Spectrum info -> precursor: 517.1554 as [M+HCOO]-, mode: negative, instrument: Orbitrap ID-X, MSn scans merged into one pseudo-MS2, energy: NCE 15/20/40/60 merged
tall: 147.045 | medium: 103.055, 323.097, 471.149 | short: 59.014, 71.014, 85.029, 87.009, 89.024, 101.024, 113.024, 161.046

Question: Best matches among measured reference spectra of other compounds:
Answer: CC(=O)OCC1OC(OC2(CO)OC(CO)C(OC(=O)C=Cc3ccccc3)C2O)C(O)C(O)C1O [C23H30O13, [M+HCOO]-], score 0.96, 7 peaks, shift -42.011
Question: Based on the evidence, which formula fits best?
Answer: C21H28O12
Question: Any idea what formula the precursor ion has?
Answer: C22H29O14-
Question: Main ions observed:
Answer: 471.149 C21H27O12-; 147.045 C9H7O2-; 103.055 C8H7-
Question: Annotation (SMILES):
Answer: O(C(=O)C=Cc1ccccc1)C1C(CO)OC(CO)(OC2OC(CO)C(O)C(O)C2O)C1O
